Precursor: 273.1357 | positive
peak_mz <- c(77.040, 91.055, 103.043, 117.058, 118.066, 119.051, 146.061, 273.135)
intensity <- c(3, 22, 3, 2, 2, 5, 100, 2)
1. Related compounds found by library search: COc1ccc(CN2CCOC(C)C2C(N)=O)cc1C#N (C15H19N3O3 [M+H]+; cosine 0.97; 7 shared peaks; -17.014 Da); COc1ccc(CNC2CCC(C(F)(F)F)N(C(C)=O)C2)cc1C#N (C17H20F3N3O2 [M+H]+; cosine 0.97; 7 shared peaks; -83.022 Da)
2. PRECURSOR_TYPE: [M+H]+
3. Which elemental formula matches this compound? C14H16N4O2
4. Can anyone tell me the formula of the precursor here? C14H17N4O2+
5. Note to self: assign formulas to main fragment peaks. 146.061 C9H8NO+; 119.051 C8H7O+; 91.055 C7H7+; 77.040 C6H5+
6. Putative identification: 2-methoxy-5-{[(5-propyl-1,3,4-oxadiazol-2-yl)amino]methyl}benzonitrile
7. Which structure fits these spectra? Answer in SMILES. CCCc1nnc(NCc2ccc(OC)c(C#N)c2)o1
8. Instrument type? Bruker timsTOF Pro 2
9. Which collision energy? stepped 20/40/60 eV
10. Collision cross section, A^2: 171.1
